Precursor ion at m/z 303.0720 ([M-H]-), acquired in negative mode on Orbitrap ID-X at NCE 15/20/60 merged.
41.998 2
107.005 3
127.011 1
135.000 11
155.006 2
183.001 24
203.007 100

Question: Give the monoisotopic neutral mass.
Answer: 304.0783
Question: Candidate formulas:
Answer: C11H11F3N4O3 (+3.1 ppm), C8H16Cl2F2N6 (+3.7 ppm), C9H13F5N4S (+3.8 ppm), C11H14F2N4O2S (-4.2 ppm), C9H17FO10 (-4.3 ppm); 29 CHNOPSFCl formulas within 5 ppm
Question: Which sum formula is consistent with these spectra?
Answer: C11H11F3N4O3
Question: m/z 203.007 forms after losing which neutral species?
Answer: C4H8N2O
Question: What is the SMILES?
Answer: O=C1CN(C(=O)Nc2cc(C(F)(F)F)c[nH]c2=O)CCN1
